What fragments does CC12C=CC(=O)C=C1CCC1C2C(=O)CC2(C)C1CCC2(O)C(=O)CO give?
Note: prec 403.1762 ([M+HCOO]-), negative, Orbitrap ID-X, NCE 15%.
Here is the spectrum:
质荷比        相对强度       归属
================================
299.164    10.3       C19H23O3-
327.159    100.0      C20H23O4-
357.170    4.2        C21H25O5-
